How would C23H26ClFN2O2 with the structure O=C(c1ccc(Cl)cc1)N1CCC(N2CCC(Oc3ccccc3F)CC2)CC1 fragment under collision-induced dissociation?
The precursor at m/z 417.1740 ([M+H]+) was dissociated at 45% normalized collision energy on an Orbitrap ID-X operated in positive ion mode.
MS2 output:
m/z	Relative intensity	assignment
84.080	4	C5H10N+
124.112	10	C8H14N+
138.994	100
168.021	3	C8H7ClNO+
208.113	3	C12H15FNO+
222.068	21	C12H13ClNO+
